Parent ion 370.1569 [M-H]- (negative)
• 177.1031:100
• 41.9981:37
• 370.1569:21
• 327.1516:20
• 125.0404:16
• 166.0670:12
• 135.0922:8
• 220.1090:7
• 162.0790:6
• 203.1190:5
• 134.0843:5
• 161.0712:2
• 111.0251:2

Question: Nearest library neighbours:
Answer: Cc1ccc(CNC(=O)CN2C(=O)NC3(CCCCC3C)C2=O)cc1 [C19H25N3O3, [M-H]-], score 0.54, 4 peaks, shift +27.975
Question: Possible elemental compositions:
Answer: C18H24F3N3S (-0.3 ppm), C20H22FN3O3 (-0.9 ppm), C22H26ClNO2 (-2.8 ppm), C15H26ClN7S (-4.6 ppm); 37 CHNOPSFCl formulas within 5 ppm
Question: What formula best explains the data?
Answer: C20H22FN3O3
Question: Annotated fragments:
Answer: 327.1516 C19H20FN2O2-; 220.1090 C11H14N3O2-; 177.1031 C10H13N2O-; 166.0670 C9H9FNO-; 162.0790 C9H10N2O-; 135.0922 C8H11N2-; 125.0404 C7H6FO-; 41.9981 CNO-
Question: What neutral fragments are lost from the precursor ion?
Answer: CHNO (isocyanic acid) to 327.1516
Question: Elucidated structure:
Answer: c12cc(F)ccc1OCC(NC(=O)Nc1cc(C)c(NC(C)=O)c(C)c1)C2
Question: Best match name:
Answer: N-(4-{[(6-fluoro-3,4-dihydro-2H-1-benzopyran-3-yl)carbamoyl]amino}-2,6-dimethylphenyl)acetamide
Question: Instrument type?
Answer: Orbitrap ID-X
Question: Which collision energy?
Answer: merged NCE 20/30/60
